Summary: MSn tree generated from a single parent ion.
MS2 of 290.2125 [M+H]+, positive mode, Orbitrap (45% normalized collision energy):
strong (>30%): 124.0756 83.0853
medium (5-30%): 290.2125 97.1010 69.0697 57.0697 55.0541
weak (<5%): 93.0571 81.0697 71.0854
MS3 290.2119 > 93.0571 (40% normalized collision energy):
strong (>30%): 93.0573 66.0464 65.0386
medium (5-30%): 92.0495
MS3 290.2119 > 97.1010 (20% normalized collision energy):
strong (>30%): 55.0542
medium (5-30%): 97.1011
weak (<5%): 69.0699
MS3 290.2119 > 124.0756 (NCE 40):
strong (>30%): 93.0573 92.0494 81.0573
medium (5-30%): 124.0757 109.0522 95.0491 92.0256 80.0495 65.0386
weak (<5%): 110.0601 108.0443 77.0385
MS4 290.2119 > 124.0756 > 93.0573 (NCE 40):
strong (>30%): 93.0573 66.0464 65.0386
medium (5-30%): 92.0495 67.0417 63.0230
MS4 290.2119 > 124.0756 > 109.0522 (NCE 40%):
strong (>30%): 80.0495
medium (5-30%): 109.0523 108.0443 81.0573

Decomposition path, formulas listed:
C18H28NO2+ -(C12H21O2)-> C6H7N+
C18H28NO2+ -(C11H15NO2)-> C7H13+
C18H28NO2+ -(C11H18O)-> C7H10NO+ -(CH3O)-> C6H7N+
C18H28NO2+ -(C11H18O)-> C7H10NO+ -(CH3)-> C6H7NO+
Formula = C18H27NO2
Class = Monoterpenoids
Smiles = COc1ccc(NC(=O)C2CC(C)CCC2C(C)C)cc1
